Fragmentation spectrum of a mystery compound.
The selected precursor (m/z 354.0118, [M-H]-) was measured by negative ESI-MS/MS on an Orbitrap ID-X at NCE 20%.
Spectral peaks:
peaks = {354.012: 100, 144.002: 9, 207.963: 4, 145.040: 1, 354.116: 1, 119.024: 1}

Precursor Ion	C14H10ClFN3O3S-
Formula	C14H11ClFN3O3S
Groups	aniline nitrogen, sulfonamide, benzene ring, furan, pyrazole, aryl fluoride, aryl chloride
Smiles	c1(S(=O)(=O)Nc2ccc(F)c(Cl)c2)cc(-c2ccn[nH]2)oc1C
Name	N-(3-CHLORO-4-FLUOROPHENYL)-2-METHYL-5-(1H-PYRAZOL-5-YL)FURAN-3-SULFONAMIDE
